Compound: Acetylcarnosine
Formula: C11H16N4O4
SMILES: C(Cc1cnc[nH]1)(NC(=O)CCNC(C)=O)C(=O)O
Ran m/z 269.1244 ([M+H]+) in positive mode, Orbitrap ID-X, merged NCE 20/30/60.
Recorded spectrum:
moz 110.071, rel 100
moz 156.077, rel 78
moz 72.044, rel 20
moz 269.125, rel 15
moz 83.060, rel 14
moz 114.055, rel 14
moz 93.044, rel 10
moz 223.119, rel 9
